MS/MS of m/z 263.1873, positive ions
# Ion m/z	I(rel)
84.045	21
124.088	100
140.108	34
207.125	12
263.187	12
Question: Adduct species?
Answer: [M+H]+
Question: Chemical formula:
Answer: C14H22N4O
Question: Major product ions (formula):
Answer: 207.125 C10H15N4O+, 140.108 C8H14NO+, 124.088 C6H10N3+, 84.045 C4H6NO+
Question: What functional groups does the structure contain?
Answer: lactam, pyrimidine
Question: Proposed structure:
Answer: Cc1cc(C)nc(NC2CC(=O)N(C(C)(C)C)C2)n1
Question: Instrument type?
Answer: Bruker timsTOF Pro 2
Question: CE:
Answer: 20 eV
Question: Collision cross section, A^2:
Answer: 159.9
